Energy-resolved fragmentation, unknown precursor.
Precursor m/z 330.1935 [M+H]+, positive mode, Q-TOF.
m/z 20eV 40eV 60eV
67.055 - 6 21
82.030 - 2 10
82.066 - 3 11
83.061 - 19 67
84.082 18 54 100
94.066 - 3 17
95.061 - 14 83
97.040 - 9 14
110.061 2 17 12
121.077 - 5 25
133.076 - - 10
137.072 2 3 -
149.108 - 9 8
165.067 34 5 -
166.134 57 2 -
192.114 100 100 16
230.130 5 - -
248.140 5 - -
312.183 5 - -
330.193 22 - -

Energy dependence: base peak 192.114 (C10H14N3O+) at low CE -> 84.082 (C5H10N+) at high CE.
Assign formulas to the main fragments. 192.114 C10H14N3O+; 166.134 C9H16N3+; 165.067 C8H9N2O2+; 121.077 C7H9N2+; 110.061 C6H8NO+; 97.040 C4H5N2O+; 95.061 C5H7N2+; 94.066 C6H8N+. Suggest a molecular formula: C17H23N5O2. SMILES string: n1(C2CCCN(C(=O)Nc3c(C)noc3C3CC3)C2)cc(C)cn1.
